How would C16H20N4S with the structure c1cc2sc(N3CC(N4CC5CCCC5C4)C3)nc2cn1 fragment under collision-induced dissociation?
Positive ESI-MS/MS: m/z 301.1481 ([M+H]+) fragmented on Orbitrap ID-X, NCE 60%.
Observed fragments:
strong [above 30% of base peak]: 124.1119 164.0275
medium [5-30%]: 58.0651 81.0697 95.0854 137.0166 150.1275 190.0432
